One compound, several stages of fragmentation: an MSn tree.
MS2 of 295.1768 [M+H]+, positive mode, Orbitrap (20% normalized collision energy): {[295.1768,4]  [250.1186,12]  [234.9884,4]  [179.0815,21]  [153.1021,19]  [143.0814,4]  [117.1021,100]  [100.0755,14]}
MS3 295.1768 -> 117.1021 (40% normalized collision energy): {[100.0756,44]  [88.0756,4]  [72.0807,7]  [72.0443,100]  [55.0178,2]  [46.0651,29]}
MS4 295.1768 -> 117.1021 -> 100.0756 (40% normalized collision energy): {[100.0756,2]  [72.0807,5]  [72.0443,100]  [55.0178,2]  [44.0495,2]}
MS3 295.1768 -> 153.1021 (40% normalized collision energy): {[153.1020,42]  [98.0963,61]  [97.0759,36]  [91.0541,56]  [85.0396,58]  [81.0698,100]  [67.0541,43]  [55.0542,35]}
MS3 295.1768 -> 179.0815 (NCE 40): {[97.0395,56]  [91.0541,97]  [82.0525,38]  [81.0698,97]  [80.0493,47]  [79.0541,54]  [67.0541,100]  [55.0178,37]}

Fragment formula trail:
C14H23N4O3+ -(C9H10N2O2)-> C5H13N2O+ -(H3N)-> C5H10NO+
C14H23N4O3+ -(C6H10N2O2)-> C8H13N2O+
C14H23N4O3+ -(C5H12N2O)-> C9H11N2O2+
1. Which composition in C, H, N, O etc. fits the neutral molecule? C14H22N4O3
2. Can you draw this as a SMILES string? n1oc2c(c1NC(=O)NCCC(=O)N(C)C)CCCCC2
